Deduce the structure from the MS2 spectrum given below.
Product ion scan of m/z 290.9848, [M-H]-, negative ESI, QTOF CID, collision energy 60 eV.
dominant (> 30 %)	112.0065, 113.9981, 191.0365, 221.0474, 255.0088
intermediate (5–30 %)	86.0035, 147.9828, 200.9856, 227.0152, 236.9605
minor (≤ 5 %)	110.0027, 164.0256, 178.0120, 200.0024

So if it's [M-H]-, the molecule itself is 290.9848 + 1.0073 = 291.9921 Da.
Candidates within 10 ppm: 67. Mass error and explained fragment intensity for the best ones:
C12H6Cl2N4O +0.7 ppm, 88%
C11H6ClN4O2P +1.3 ppm, 88%
C8H7ClFN4O3P -2.6 ppm, 86%
C9H7Cl2FN4O2 -3.2 ppm, 86%
C10H11Cl2N2O2P -4.9 ppm, 83%
Fragment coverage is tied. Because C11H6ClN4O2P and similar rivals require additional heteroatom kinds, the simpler C12H6Cl2N4O is chosen (+0.7 ppm; RDBE 11).
MS2 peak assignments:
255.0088 C12H4ClN4O-, loss of hydrogen chloride (ClH)
227.0152 C11H4ClN4-, loss of CHClO
221.0474 C12H5N4O-, loss of Cl2
191.0365 C11H3N4-, loss of CH2Cl2O
147.9828 C7HClN2-, loss of C5H4ClN2O
Putative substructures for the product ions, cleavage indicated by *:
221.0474 *c1cc2nc(-c3ccncn3)[nH]c(=O)c2cc1*
We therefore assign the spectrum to O=c1[nH]c(-c2ccncn2)nc2cc(Cl)c(Cl)cc12, a compound of formula C12H6Cl2N4O.
